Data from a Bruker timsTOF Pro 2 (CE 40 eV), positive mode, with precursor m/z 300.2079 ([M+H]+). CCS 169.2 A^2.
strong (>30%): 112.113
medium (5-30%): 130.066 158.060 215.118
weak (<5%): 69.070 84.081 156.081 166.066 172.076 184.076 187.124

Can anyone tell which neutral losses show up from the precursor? C5H11N (piperidine) to 215.118. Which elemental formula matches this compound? C18H25N3O. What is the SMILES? CN(CCN1CCCCC1)Cc1cc(=O)[nH]c2ccccc12. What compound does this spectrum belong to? 4-({methyl[2-(piperidin-1-yl)ethyl]amino}methyl)-1,2-dihydroquinolin-2-one.
